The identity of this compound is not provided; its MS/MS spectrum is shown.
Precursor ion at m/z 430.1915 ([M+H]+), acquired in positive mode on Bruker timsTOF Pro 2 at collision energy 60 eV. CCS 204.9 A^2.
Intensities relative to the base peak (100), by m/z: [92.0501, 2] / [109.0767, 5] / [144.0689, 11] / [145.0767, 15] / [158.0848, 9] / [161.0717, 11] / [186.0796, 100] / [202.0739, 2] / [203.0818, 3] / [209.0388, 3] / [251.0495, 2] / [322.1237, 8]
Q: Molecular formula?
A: C21H27N5O3S
Q: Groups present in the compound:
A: amide; sulfonamide; benzene ring; pyridine; imidazole
Q: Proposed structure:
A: c12cc(S(=O)(=O)N(CC)CC)ccc1n(C)c(CCC(=O)Nc1cc(C)ccn1)n2
